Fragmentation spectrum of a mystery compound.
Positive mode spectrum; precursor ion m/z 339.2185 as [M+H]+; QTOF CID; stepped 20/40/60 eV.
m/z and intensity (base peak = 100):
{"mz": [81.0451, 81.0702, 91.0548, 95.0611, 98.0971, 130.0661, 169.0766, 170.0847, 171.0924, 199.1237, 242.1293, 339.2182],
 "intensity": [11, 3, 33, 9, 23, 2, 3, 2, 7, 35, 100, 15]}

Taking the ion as [M+H]+, the neutral mass is 339.2185 - 1.0073 = 338.2112 Da.
Elemental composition C20H26N4O (+1.7 ppm, RDBE 10), picked from 25 formulas within 10 ppm.
Consistent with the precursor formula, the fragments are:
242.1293 C14H16N3O+, loss of C6H11N
199.1237 C13H15N2+, loss of C7H12N2O
98.0971 C6H12N+, loss of C14H15N3O
95.0611 C5H7N2+, loss of C15H20N2O
91.0548 C7H7+, loss of C13H20N4O; benzyl/tropylium
81.0451 C4H5N2+, loss of C16H22N2O
Possible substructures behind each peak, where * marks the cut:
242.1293 *C(=O)NCc1nccn1CCCc1ccccc1
199.1237 *Cc1nccn1CCCc1ccccc1
98.0971 *N1CC2CCC1C2
91.0548 *Cc1ccccc1
The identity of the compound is O=C(NCc1nccn1CCCc1ccccc1)N1CC2CCC1C2, formula C20H26N4O.
